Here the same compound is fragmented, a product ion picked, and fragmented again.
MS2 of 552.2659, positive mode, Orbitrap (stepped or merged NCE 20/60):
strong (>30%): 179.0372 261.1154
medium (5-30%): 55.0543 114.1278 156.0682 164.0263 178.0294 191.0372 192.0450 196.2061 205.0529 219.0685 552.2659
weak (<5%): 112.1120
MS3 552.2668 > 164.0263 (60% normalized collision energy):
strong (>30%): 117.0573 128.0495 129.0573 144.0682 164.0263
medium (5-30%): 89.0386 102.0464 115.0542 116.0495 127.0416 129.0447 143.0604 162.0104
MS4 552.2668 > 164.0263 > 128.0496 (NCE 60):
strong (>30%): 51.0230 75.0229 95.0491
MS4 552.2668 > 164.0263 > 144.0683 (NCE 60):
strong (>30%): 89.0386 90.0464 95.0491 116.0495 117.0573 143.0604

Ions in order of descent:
C31H40Cl2N5+ -(C22H33ClN4)-> C9H7ClN+ -(ClH)-> C9H6N+
Q: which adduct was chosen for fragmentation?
[M+H]+
What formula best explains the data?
C31H39Cl2N5
Inferred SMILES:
CN(CCCCCCNc1ccnc2cc(Cl)ccc12)CCCCCCNc1ccnc2cc(Cl)ccc12
